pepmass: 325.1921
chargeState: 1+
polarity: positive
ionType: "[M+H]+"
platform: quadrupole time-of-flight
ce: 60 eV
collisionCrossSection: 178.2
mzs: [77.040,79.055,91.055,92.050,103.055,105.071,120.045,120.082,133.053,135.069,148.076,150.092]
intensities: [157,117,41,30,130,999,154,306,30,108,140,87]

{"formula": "C20H24N2O2", "smiles": "Cc1ccccc1CC(C)NC(=O)c1ccc2c(c1)N(C)CCO2"}
